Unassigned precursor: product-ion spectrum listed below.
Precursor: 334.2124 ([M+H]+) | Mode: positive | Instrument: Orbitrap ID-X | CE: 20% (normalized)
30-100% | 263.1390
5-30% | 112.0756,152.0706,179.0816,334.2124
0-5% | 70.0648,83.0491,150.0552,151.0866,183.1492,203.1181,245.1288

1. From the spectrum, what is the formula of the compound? C18H27N3O3
2. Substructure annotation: ester; alcohol; methoxy; secondary amine; tertiary amine; pyridine; piperidine
3. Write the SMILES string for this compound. COC(=O)C(c1cccnc1)N1CCC(CO)(NCC2CC2)CC1
